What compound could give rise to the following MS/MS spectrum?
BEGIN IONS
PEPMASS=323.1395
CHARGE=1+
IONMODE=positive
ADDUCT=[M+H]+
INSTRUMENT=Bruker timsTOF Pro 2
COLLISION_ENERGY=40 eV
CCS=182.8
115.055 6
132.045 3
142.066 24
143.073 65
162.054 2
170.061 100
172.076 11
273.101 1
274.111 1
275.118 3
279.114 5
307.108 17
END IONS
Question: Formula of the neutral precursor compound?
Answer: C19H18N2O3
Question: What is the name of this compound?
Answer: N-[3-(hydroxymethyl)-4-methoxyphenyl]-2-methylquinoline-6-carboxamide
Question: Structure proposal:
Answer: COc1ccc(NC(=O)c2ccc3nc(C)ccc3c2)cc1CO
